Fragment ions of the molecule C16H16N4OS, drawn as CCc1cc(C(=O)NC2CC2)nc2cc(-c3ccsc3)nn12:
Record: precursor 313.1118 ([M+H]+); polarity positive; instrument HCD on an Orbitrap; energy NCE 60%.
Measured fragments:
strong (>30%): 53.039 176.028
medium (5-30%): 188.028 194.071 213.036 [C11H7N3S+] 228.059 [C12H10N3S+] 246.069
weak (<5%): 92.049 109.011 110.006 119.060 121.011 134.006 146.006 149.017 161.017 195.079 200.028 [C10H6N3S+] 201.048 212.028 [C11H6N3S+]
